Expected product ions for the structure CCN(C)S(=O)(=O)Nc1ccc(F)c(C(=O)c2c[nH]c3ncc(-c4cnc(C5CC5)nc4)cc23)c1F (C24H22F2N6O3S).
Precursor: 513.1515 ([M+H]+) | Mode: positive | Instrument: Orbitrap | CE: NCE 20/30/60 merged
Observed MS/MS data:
major: 60.0804 [C3H10N+], 236.1057, 390.1163 [C21H14F2N5O+]. moderate: 128.0304 [C6H4F2N+], 156.0253 [C7H4F2NO+], 212.1058, 263.0927 [C15H11N4O+], 454.0783 [C21H14F2N5O3S+].
